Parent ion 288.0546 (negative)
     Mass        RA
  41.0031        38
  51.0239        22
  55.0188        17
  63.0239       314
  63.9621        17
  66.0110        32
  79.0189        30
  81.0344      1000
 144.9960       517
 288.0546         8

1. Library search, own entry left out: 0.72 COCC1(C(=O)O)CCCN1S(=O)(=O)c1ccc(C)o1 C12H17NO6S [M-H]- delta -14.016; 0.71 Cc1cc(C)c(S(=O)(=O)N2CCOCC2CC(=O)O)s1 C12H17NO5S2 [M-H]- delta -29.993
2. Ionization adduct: [M-H]-
3. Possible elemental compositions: C11H15NO6S (-0.5 ppm), C11H13ClFN3O3 (-3.7 ppm), C12H16FNO2S2 (+4.2 ppm), C8H16FNO7S (-4.4 ppm); 19 CHNOPSFCl formulas within 5 ppm
4. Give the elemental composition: C11H15NO6S
5. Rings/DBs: 5
6. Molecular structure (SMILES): CCC1(O)CN(S(=O)(=O)c2cc(C(=O)O)oc2C)C1
7. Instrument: Orbitrap ID-X, MSn scans merged into one pseudo-MS2
8. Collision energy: merged NCE 15/20/40/60
